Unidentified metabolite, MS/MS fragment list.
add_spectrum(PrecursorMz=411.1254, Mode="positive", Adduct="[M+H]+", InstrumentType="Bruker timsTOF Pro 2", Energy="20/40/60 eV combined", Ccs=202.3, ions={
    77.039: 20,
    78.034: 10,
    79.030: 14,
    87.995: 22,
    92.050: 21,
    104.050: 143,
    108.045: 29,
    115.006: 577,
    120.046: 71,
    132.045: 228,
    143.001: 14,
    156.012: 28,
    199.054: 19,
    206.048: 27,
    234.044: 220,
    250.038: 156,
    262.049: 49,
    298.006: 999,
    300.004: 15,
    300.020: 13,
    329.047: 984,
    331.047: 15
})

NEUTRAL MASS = 410.1179
PRECURSOR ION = C18H24ClN4O3S+
FRAGMENTS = 329.047 C12H14ClN4O3S+; 298.006 C11H9ClN3O3S+; 234.044 C11H9ClN3O+; 132.045 C8H6NO+; 115.006 C4H4ClN2+
DIAGNOSTIC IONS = 77.039 = phenyl
FORMULA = C18H23ClN4O3S
RDBE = 9
GROUPS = amide; sulfonamide; benzene ring; pyrazole; aryl chloride
SMILES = CN(C1CCCCC1)S(=O)(=O)c1ccc(NC(=O)Cn2cc(Cl)cn2)cc1
